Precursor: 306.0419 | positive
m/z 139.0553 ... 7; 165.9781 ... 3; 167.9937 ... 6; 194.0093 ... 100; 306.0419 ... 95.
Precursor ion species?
[M+H]+
Elemental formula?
C15H12FNOS2
Give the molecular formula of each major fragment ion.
194.0093 C9H8NS2+; 167.9937 C7H6NS2+; 139.0553 C8H8FO+
Elucidated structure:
c1cccc(F)c1OCCSc1nc2ccccc2s1
Compound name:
Bernzothiazole, 2-[2-(2-fluorophenoxy)ethylthio]-
MS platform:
Orbitrap ID-X
CE:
NCE 20%
